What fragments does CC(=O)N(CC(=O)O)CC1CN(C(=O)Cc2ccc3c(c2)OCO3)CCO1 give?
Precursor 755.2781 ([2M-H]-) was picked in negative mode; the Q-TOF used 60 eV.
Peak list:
335.1266  100 (C16H19N2O6-) | 173.0948  59 (C7H13N2O3-) | 377.1356  41 (C18H21N2O7-) | 135.0466  24 (C8H7O2-) | 72.0460  20 (C3H6NO-) | 215.1027  13 (C9H15N2O4-) | 215.1070  11 | 128.0734  9 (C6H10NO2-)
